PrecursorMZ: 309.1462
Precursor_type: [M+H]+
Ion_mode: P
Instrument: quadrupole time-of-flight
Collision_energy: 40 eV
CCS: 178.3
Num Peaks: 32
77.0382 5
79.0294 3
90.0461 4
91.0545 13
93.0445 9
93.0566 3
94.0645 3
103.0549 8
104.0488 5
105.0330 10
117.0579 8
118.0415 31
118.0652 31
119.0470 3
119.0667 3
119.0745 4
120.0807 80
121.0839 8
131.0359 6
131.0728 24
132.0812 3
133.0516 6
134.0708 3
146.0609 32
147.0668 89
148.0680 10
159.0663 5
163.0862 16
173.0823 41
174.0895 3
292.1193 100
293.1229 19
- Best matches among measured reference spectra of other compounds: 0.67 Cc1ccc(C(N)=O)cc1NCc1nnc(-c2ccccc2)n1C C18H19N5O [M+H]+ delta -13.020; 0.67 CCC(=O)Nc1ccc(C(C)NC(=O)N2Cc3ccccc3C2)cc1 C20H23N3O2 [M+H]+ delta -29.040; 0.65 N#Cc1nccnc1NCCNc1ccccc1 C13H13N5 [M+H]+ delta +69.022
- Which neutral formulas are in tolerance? C16H16N6O (+1.2 ppm), C14H26FO2PS (+4.6 ppm), C9H21N6O4P (+8.9 ppm), C10H20F4N2O4 (+9.7 ppm); 36 CHNOPSFCl formulas within 10 ppm
- So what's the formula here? C16H16N6O
- Annotate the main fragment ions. 292.1193 C16H14N5O+; 173.0823 C9H9N4+; 147.0668 C7H7N4+; 146.0609 C9H8NO+; 131.0728 C9H9N+; 120.0807 C8H10N+; 118.0652 C8H8N+; 118.0415 C6H4N3+
- How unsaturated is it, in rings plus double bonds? 12
- Output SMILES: N#Cc1nccnc1N1CCN(c2ccc(C(N)=O)cc2)CC1
